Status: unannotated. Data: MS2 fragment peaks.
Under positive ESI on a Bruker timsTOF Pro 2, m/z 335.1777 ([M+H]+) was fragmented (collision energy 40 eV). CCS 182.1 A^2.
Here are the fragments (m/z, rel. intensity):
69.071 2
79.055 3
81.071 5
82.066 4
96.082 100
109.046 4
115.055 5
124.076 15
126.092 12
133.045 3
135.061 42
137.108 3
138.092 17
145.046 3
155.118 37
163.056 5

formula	C18H23FN2O3
smiles	c1cc(F)ccc1C=CCC(=O)N1CCCC(O)(CC(=O)NC)C1
